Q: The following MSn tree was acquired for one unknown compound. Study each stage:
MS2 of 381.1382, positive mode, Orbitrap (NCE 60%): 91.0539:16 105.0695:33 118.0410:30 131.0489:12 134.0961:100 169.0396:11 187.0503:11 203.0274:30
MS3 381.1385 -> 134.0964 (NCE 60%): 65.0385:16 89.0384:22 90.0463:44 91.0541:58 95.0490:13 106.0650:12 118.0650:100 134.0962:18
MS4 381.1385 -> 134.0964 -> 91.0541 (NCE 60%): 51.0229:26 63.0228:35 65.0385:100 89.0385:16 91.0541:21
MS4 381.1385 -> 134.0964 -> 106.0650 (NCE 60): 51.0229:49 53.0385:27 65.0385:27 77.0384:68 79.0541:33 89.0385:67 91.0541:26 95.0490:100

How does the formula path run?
C20H21N4O2S+ -(C11H9N3O2S)-> C9H12N+ -(C2H5N)-> C7H7+
C20H21N4O2S+ -(C11H9N3O2S)-> C9H12N+ -(C2H4)-> C7H8N+
Adduct	[M+H]+
Formula	C20H20N4O2S
Smiles	CN(C)C(=O)c1ccc(CNC(=O)c2ncsc2Nc2ccccc2)cc1
